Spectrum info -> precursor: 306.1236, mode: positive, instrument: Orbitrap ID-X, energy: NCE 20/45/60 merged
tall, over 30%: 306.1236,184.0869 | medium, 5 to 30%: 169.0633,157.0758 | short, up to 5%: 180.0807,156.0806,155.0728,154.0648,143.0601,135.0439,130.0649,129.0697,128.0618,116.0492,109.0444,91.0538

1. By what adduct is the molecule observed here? [M+H]+
2. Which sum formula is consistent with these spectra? C18H15N3O2
3. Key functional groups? aniline nitrogen, benzene ring, pyrazole
4. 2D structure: Cc1cc2n(n1)C(c1ccc3c(c1)OCO3)Nc1ccccc1-2
5. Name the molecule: 5-Benzo[1,3]dioxol-5-yl-2-methyl-5,6-dihydro-pyrazolo[1,5-c]quinazoline
